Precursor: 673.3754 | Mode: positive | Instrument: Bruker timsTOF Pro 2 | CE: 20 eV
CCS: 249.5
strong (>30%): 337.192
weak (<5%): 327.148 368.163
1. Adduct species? [2M+H]+
2. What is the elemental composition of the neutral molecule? C21H24N2O2
3. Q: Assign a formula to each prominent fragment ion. 337.192 C21H25N2O2+
4. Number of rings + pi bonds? 11
